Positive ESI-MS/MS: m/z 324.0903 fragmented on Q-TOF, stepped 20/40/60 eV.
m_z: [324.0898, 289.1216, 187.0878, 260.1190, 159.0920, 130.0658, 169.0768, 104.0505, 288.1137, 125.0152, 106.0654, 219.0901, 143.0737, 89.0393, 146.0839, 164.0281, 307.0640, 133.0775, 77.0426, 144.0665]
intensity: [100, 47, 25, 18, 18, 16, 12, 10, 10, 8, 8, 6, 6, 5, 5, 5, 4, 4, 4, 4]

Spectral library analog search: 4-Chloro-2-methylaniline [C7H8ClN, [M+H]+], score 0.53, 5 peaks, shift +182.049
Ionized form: [M+H-CH3OH]+
Formula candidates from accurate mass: C12H18ClN9S (-0.6 ppm), C19H18ClN3O2 (+1.4 ppm), C13H22FNO7S (-2.4 ppm), C25H13N3 (-4.8 ppm), C11H19ClFN5O5 (+9.5 ppm); 83 CHNOPSFCl formulas within 10 ppm
Formula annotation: C19H18ClN3O2
Precursor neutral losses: Cl (a chlorine radical) to 289.1216
Notable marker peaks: 125.0152 = chlorobenzyl
Elucidated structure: COCc1cccc(NC(=O)c2n[nH]c(-c3ccc(Cl)cc3)c2C)c1
